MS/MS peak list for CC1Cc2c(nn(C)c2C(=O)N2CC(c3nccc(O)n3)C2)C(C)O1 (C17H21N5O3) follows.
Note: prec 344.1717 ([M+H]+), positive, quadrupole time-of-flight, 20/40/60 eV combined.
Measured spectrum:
strong (>30%): 149.073 [C8H9N2O+] 326.161 [C17H20N5O2+] 344.172 [C17H22N5O3+]
medium (5-30%): 80.050 94.066 121.077 [C7H9N2+] 123.056 [C6H7N2O+] 135.057 [C7H7N2O+] 153.067 [C7H9N2O2+] 175.087 [C10H11N2O+] 193.098 [C10H13N2O2+] 222.124 [C11H16N3O2+]
Ion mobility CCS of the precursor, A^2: 186.4
